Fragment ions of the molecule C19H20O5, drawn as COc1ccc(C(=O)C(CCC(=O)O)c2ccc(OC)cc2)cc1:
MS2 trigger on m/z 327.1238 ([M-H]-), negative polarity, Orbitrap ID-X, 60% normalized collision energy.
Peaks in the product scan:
225.056 100
59.014 57
197.061 22
240.080 21
